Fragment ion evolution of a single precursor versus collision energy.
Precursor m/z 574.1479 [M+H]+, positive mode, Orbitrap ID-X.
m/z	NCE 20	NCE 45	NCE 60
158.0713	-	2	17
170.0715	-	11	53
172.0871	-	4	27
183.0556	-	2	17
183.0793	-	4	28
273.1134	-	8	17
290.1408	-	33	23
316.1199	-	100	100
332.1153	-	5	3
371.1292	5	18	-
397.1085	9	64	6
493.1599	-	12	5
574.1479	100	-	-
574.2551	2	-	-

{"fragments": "493.1599 C25H20F3N6O2+, 273.1134 C17H13N4+, 172.0871 C10H10N3+, 170.0715 C10H8N3+", "formula": "C25H22F3N7O4S", "smiles": "FC(F)(F)Oc1ccc(NC(=O)Nc2ccc(N(C)c3ccnc(Nc4cccc(S(N)(=O)=O)c4)n3)cc2)cc1"}
